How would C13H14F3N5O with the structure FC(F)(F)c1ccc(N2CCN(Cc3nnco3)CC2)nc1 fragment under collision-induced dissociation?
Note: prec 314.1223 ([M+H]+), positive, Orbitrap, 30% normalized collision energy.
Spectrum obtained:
- high (>30%): 244.1054
- mid (5-30%): 189.0632, 215.0789
- low (<5%): 82.0650
